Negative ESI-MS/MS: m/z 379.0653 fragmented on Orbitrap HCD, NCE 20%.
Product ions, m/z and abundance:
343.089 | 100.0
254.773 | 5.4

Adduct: [M+Cl]-
Fragments: 343.089 C15H20ClN2O3S-
Neutral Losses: ClH (hydrogen chloride) to 343.089
Formula: C15H21ClN2O3S
Groups: amide; sulfonamide; benzene ring; piperidine; aryl chloride
Smiles: CC1CCN(C(=O)CCNS(=O)(=O)c2ccc(Cl)cc2)CC1
